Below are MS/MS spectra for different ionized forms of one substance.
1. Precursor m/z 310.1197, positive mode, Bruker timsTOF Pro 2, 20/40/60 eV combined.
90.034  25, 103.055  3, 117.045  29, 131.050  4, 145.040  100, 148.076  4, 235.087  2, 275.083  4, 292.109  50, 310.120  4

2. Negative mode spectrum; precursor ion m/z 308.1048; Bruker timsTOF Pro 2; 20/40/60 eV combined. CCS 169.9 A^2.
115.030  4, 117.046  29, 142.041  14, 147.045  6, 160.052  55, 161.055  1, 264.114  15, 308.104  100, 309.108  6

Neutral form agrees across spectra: 309.1124 from 310.1197 as [M+H]+; 309.1121 from 308.1048 as [M-H]-.
Determine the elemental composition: C17H15N3O3. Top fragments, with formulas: from the [M+H]+ precursor, 292.109 C17H14N3O2+; 275.083 C17H11N2O2+; 145.040 C8H5N2O+; 131.050 C9H7O+; 117.045 C7H5N2+. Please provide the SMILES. O=C(O)c1cccc(CCNC(=O)c2cccc3cn[nH]c23)c1.
